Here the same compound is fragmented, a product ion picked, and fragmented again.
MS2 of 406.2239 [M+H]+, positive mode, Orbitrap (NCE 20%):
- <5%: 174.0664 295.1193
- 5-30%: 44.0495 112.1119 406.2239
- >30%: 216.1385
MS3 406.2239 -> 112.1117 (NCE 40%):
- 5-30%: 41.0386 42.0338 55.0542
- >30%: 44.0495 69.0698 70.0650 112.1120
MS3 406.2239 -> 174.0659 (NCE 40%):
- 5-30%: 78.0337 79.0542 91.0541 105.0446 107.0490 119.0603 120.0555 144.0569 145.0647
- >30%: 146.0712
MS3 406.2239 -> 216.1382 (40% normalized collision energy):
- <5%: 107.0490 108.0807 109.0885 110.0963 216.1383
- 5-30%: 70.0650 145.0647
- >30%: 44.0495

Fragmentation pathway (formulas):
C23H28N5O2+ -(C16H14N4O2)-> C7H14N+
C23H28N5O2+ -(C14H20N2O)-> C9H8N3O+
C23H28N5O2+ -(C9H10N4O)-> C14H18NO+
Q: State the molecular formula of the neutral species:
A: C23H27N5O2
Q: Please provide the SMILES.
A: Cc1cc(C(=O)NC2CC3(CCN(C)CC3)Oc3ccccc32)c2c(C)[nH]nc2n1
